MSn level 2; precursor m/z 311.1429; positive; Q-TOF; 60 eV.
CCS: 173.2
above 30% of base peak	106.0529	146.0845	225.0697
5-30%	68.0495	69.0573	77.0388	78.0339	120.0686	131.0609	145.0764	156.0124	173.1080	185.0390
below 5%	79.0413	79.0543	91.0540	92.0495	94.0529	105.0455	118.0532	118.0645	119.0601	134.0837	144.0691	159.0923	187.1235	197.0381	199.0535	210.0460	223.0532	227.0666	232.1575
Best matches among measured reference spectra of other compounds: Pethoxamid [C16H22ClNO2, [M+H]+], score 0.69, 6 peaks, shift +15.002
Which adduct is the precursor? [M+H]+
What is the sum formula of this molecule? C15H22N2O3S
Deduce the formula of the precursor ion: C15H23N2O3S+
What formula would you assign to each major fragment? 225.0697 C10H13N2O2S+, 173.1080 C11H13N2+, 146.0845 C9H10N2+, 131.0609 C8H7N2+, 106.0529 C6H6N2+
Present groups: sulfone; pyridine; pyrrolidine
Write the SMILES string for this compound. CS(=O)(=O)c1ccc(N2CCCC2C2CCCOC2)nc1
Library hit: 5-methanesulfonyl-2-[2-(oxan-3-yl)pyrrolidin-1-yl]pyridine
